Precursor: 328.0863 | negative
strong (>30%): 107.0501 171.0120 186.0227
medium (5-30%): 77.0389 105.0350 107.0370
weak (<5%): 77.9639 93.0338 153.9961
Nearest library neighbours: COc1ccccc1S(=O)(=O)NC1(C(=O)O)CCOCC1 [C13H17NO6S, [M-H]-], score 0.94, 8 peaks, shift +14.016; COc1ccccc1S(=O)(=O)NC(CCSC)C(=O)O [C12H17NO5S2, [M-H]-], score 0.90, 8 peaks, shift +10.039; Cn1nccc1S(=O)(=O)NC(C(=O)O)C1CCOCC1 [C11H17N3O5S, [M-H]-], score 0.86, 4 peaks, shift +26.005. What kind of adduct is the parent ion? [M-H]-. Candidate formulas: C14H19NO6S (+0.8 ppm), C10H18F3N5S2 (-6.1 ppm), C12H18F3NO4S (+8.2 ppm), C12H14ClF2N7 (-9.6 ppm); 61 CHNOPSFCl formulas within 10 ppm. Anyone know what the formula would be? C14H19NO6S. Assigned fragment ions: 186.0227 C7H8NO3S-; 171.0120 C7H7O3S-; 107.0501 C7H7O-; 105.0350 C7H5O-; 77.0389 C6H5-. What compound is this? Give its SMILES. c1ccc(S(=O)(=O)NC(C(=O)O)C2CCOCC2)c(OC)c1. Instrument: Bruker timsTOF Pro 2. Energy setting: 40 eV. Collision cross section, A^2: 172.1.
